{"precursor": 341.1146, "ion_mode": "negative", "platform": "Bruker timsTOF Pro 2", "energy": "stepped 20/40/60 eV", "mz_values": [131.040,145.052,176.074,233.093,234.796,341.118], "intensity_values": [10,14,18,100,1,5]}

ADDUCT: [M-H]-
FORMULA: C18H18N2O5
SMILES: COC(=O)c1ccc2c(c1)CCC(NC(=O)Cc1ccco1)C(=O)N2
NAME: methyl 3-[2-(furan-2-yl)acetamido]-2-oxo-2,3,4,5-tetrahydro-1H-1-benzazepine-7-carboxylate
